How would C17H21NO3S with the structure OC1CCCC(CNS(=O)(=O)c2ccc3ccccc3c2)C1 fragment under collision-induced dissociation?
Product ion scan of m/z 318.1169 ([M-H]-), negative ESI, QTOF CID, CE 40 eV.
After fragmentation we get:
124.0761, 6
126.0928, 6 C7H12NO-
127.0556, 65 C10H7-
142.0666, 57
143.0512, 20
146.0202, 9 C9H6S-
174.0146, 21 C10H6OS-
191.0180, 100 C10H7O2S-
206.0286, 55 C10H8NO2S-
236.1443, 5
300.1061, 7 C17H18NO2S-
318.1188, 42 C17H20NO3S-
Ion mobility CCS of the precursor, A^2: 178.2
